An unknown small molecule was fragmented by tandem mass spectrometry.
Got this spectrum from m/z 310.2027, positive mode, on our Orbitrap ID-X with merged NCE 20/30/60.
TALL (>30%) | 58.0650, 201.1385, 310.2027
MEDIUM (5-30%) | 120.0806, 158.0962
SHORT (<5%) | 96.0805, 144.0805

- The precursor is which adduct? [M+H]+
- Anyone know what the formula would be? C18H23N5
- Suggested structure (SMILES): c1ccc(N2CC3CN(Cc4nnc5n4CCC5)CC3C2)cc1
- Record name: 2-phenyl-5-({5H,6H,7H-pyrrolo[2,1-c][1,2,4]triazol-3-yl}methyl)-octahydropyrrolo[3,4-c]pyrrole
